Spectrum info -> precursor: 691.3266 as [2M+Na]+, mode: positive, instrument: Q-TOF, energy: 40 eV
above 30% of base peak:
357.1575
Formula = C21H22N2O2
